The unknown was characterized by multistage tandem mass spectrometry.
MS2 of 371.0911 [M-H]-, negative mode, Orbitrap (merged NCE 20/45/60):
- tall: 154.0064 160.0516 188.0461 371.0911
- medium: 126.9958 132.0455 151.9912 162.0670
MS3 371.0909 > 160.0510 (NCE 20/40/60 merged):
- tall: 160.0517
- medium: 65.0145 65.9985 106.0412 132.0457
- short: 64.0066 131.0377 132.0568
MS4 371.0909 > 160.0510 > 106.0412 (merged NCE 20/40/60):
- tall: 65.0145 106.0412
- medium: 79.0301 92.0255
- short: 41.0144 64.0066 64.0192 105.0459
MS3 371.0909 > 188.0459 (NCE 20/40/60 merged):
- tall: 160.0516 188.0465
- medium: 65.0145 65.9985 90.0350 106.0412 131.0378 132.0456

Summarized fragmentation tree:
C18H16ClN4O3- -(C10H10ClNO2)-> C8H6N3O- -(C3H2O)-> C5H4N3-
C18H16ClN4O3- -(C9H10ClNO)-> C9H6N3O2-
Empirical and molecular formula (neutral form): C18H17ClN4O3. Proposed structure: Cc1nc2cc[nH]n2c(=O)c1CC(=O)NC1CCOc2c(Cl)cccc21.
